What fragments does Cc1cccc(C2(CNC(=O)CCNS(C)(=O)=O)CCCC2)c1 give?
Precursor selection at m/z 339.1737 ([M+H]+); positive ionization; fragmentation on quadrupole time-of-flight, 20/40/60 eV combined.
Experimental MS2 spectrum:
**intense [over 30%]** 105.070 [C8H9+] 339.175 [C17H27N2O3S+]
**moderate [5 to 30%]** 173.133 [C13H17+] 167.049 108.012 [C2H6NO2S+] 150.023 [C4H8NO3S+] 190.160 [C13H20N+] 79.055 [C6H7+] 81.070 [C6H9+] 77.039 [C6H5+] 103.055 [C8H7+]
**faint [up to 5%]** 131.086 [C10H11+]
